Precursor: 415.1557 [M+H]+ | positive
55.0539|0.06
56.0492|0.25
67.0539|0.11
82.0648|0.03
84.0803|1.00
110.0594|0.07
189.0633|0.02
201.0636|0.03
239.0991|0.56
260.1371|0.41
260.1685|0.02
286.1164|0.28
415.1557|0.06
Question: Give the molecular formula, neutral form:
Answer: C19H19F5N4O
Question: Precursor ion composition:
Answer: C19H20F5N4O+
Question: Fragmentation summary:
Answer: 286.1164 C13H15F3N3O+; 260.1371 C12H17F3N3+; 239.0991 C12H13F2N2O+; 110.0594 C6H8NO+; 84.0803 C5H10N+; 67.0539 C5H7+; 56.0492 C3H6N+; 55.0539 C4H7+
Question: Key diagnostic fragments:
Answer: 84.0803 = tetrahydropyridinium (piperidine type)
Question: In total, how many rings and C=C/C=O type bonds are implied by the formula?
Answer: 10
Question: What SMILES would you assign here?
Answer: CN(c1ncccc1C(F)(F)F)C1CCCN(C(=O)Nc2c(F)cccc2F)C1
Question: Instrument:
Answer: Orbitrap ID-X
Question: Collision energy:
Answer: stepped or merged NCE 15/20/30/60
